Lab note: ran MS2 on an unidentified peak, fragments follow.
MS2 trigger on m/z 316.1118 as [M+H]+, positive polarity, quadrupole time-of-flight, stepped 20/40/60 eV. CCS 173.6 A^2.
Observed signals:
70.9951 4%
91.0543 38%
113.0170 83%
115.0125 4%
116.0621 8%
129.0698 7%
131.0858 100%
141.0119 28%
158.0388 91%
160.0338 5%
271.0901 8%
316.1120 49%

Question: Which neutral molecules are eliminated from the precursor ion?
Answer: CH3NO (formamide (or NH3 + CO)) to 271.0901
Question: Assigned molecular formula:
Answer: C16H17N3O2S
Question: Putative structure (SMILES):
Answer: NC(=O)Cc1csc(NC(=O)C2CCCc3ccccc32)n1
